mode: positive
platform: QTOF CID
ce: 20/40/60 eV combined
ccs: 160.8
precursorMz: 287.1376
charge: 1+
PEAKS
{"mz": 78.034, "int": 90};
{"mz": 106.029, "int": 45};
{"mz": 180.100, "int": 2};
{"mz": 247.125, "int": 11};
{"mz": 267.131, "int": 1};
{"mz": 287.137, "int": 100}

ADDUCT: [M+H]+
FORMULA: C14H17F3N2O
NAME: 2-[2-propyl-2-(trifluoromethyl)pyrrolidine-1-carbonyl]pyridine
SMILES: C1CCC(CCC)(C(F)(F)F)N1C(=O)c1ccccn1
